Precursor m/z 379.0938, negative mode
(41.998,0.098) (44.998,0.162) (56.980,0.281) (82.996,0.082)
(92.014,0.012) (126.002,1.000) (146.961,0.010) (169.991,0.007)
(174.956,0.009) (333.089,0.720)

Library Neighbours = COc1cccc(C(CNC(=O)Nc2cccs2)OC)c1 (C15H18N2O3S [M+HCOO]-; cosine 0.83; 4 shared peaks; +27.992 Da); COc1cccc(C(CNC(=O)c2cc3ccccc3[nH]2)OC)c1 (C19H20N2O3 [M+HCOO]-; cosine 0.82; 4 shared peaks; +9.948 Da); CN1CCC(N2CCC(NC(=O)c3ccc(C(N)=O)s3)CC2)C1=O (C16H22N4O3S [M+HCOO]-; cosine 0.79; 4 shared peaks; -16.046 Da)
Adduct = [M+HCOO]-
Candidate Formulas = C11H15F5N2O4 (+1.2 ppm), C17H16F2N2OS (+1.4 ppm), C14H17F3N2O2S (-2.1 ppm), C11H24ClO7P (+2.3 ppm), C9H20F2N4O3S2 (+3.3 ppm); 43 CHNOPSFCl formulas within 5 ppm
Formula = C14H17F3N2O2S
Fragments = 333.089 C14H16F3N2O2S-, 126.002 C5H4NOS-, 41.998 CNO-
Neutral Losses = CH2O2 (formic acid from the adduct) to 333.089
Diagnostic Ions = 41.998 = cyanate
Smiles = NC(=O)c1ccc(C(=O)NCC2CCC(C(F)(F)F)CC2)s1
Instrument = Orbitrap ID-X, MSn scans merged into one pseudo-MS2
Collision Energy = NCE 15/20/40/60 merged
